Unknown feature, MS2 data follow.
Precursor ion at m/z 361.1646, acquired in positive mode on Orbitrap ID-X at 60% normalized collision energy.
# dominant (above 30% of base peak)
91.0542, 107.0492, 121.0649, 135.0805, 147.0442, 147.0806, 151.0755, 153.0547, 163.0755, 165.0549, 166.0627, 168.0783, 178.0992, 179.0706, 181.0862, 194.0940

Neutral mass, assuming [M+H]+: 361.1646 - 1.0073 = 360.1573 Da.
A 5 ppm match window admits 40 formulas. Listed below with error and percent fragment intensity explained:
C20H24O6 +0.1 ppm, 100%
C18H26F2O3S +0.7 ppm, 100%
C13H24N6O4S -1.8 ppm, 100%
C14H25N4O5P +3.0 ppm, 100%
Candidate C20H24O6 preferred (+0.1 ppm, RDBE 9); candidates such as C18H26F2O3S achieve the same coverage only with more heteroatom kinds.
Given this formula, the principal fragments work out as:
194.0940 C11H14O3+, loss of C9H11O3
181.0862 C10H13O3+, loss of C10H12O3
179.0706 C10H11O3+, loss of C10H14O3
178.0992 C11H14O2+, loss of C9H11O4
166.0627 C9H10O3+, loss of C11H15O3
163.0755 C10H11O2+, loss of C10H14O4
153.0547 C8H9O3+, loss of C12H16O3
151.0755 C9H11O2+, loss of C11H14O4
147.0442 C9H7O2+, loss of C11H18O4
Fragment-to-structure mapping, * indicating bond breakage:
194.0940 *CC(C)Oc1ccc(C=O)cc1OC
181.0862 *Cc1cc(OC)c(OC)c(OC)c1
179.0706 *C(C)Oc1ccc(C=O)cc1OC
166.0627 *c1cc(OC)c(OC)c(OC)c1
Compound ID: 3-methoxy-4-[1-(3,4,5-trimethoxyphenyl)propan-2-yloxy]benzaldehyde; molecular formula C20H24O6; SMILES COc1cc(C=O)ccc1OC(C)Cc1cc(OC)c(OC)c(OC)c1
